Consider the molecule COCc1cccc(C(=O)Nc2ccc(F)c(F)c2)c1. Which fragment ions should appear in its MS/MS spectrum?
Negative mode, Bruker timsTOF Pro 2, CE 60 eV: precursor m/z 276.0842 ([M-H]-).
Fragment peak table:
86.0036 40
89.0386 10
90.0468 7
106.0093 100
113.9982 26
128.0315 7
134.0035 42
154.0102 73
215.0552 8
223.0439 5
CCS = 171.7
